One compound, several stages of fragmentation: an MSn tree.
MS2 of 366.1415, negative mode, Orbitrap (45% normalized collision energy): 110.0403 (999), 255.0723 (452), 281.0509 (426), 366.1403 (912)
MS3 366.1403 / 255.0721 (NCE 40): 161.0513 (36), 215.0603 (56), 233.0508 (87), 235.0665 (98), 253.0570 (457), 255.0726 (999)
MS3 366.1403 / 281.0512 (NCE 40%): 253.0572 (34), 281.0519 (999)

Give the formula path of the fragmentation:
C21H18F2N3O-, minus C6H9NO gives C15H9F2N2-
1. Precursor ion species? [M-H]-
2. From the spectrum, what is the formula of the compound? C21H19F2N3O
3. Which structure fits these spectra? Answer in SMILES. O=C(c1cnc2ccc(F)cc2c1Nc1cccc(F)c1)N1CCCCC1
